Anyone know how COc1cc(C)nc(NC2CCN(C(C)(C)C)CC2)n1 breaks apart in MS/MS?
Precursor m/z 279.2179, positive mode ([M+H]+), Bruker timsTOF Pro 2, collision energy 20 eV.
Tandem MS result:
84.081 9 C5H10N+
140.082 17 C6H10N3O+
140.144 11 C9H18N+
206.129 5 C11H16N3O+
223.156 67 C11H19N4O+
279.219 100 C15H27N4O+
